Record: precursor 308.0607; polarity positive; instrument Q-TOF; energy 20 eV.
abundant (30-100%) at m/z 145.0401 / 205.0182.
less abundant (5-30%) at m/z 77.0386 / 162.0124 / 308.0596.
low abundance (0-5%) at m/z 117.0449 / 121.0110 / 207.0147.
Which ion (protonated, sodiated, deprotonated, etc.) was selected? [M+H]+. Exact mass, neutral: 307.0528. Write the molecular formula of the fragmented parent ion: C15H10N5OS+. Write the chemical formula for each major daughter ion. 162.0124 C7H4N3S+; 145.0401 C8H5N2O+; 77.0386 C6H5+. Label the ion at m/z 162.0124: C7H4N3S+. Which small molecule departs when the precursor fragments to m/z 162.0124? C8H6N2O. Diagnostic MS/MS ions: 77.0386 = phenyl. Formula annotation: C15H9N5OS. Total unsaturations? 14. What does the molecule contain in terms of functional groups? benzene ring; pyridine. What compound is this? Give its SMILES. c1ccc(-c2nnc(Sc3ccc4nccnc4n3)o2)cc1.
